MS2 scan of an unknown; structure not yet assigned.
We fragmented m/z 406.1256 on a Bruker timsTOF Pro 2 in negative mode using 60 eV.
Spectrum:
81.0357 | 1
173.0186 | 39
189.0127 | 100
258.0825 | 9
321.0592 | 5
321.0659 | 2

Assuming [M-H]-, what neutral mass results? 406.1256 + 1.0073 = 407.1329 Da.
Accurate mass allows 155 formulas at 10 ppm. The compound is C19H25N3O3S2 (-2.1 ppm, 9 rings plus double bonds).
Peak-by-peak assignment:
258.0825 C14H14N2OS-, loss of C5H10NO2S
173.0186 C9H5N2S-, loss of C10H19NO3S
Possible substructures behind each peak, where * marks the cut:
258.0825 *c1ccc(-c2csc(NCC3CCCO3)n2)cc1
173.0186 *Nc1nc(-c2ccc(*)cc2)cs1
Best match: O=S(=O)(c1ccc(-c2csc(NCC3CCCO3)n2)cc1)N1CCCCC1 [C19H25N3O3S2]
